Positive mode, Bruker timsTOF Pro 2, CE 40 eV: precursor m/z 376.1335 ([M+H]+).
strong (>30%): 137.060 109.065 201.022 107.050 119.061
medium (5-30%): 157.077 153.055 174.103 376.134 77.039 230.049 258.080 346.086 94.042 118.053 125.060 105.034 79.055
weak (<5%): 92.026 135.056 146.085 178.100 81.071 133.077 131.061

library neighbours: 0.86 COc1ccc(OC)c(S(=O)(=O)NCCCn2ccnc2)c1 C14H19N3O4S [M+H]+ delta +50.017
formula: C18H21N3O4S
diagnostic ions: 77.039 = phenyl
groups: methoxy, sulfonamide, benzene ring, imidazole
smiles: COc1ccc(OC)c(S(=O)(=O)NCCCn2cnc3ccccc32)c1
